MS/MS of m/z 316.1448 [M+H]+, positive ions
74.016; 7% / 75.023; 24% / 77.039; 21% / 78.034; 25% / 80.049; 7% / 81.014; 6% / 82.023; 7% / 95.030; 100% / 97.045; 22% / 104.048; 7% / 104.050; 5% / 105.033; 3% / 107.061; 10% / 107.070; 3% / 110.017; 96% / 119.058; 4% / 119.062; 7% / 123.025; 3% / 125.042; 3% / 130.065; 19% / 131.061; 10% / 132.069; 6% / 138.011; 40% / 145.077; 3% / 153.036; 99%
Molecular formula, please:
C17H18FN3O2
Give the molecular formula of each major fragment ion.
153.036 C8H6FO2+; 95.030 C6H4F+; 78.034 C5H4N+
Are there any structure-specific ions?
77.039 = phenyl
Structure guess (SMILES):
COc1ccc(F)cc1C(=O)NC1CCN(c2ccccn2)C1
MS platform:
Bruker timsTOF Pro 2
Which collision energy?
60 eV
CCS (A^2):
174.2
